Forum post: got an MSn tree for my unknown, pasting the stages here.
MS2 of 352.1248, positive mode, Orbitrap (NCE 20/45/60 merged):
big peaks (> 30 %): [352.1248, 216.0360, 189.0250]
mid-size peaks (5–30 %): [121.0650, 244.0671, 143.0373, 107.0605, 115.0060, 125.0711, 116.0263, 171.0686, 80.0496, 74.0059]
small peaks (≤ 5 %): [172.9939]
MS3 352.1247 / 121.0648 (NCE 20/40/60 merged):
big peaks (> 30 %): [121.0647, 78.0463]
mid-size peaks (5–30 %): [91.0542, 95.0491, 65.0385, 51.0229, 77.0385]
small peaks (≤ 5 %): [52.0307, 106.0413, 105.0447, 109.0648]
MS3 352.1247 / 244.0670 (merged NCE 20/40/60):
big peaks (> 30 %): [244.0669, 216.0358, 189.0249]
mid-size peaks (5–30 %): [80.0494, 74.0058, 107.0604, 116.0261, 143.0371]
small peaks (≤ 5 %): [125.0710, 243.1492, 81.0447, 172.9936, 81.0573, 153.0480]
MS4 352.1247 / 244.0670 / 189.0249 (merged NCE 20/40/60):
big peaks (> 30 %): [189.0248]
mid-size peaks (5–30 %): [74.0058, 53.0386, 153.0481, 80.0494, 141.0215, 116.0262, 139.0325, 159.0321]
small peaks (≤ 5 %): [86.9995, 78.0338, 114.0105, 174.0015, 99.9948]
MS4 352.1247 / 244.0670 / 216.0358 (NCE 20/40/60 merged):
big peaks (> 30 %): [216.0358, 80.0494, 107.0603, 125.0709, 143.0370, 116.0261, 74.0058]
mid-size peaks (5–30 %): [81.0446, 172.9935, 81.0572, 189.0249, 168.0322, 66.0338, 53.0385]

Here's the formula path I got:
C17H23ClN3OS+, minus C9H14ClN3S gives C8H9O+
C17H23ClN3OS+, minus C7H8O gives C10H15ClN3S+, minus C3H5N gives C7H10ClN2S+
C17H23ClN3OS+, minus C7H8O gives C10H15ClN3S+, minus C2H4 gives C8H11ClN3S+
- Which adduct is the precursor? [M+H]+
- What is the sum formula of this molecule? C17H22ClN3OS
- Connectivity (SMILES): CCN(CC)c1nc(SC)nc(Cl)c1Cc1ccc(OC)cc1
